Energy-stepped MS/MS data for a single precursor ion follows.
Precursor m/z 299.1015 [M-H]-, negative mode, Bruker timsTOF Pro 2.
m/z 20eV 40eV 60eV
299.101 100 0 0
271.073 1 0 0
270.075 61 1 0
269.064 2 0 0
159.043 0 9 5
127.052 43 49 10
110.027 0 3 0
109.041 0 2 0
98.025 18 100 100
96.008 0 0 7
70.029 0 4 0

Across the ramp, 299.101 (C14H14F3N2O2-) is the base peak at the low end and 98.025 (C4H4NO2-) at the high end.
1. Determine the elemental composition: C14H15F3N2O2
2. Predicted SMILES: Cc1cc(C(F)(F)F)ccc1CNC(=O)C1CNC(=O)C1
